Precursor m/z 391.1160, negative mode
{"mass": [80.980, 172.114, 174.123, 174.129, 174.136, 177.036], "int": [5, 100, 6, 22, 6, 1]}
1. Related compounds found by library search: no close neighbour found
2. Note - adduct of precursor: [M-H]-
3. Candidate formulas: C19H24N2O3S2 (+1.1 ppm), C9H17ClF4N10O (+5.4 ppm), C19H18F6O2 (+5.6 ppm), C18H27Cl2FN2S (-5.9 ppm), C11H18ClF5N8 (-7.7 ppm); 160 CHNOPSFCl formulas within 10 ppm
4. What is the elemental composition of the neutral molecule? C19H24N2O3S2
5. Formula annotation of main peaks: 174.129 C12H16N-, 172.114 C12H14N-, 80.980 C4HS-
6. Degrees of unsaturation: 9
7. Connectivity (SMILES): CC(=O)NCc1ccc(S(=O)(=O)N2CCc3cc(C(C)(C)C)ccc32)s1
8. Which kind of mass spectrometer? Bruker timsTOF Pro 2
9. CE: 60 eV
10. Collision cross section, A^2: 187.8
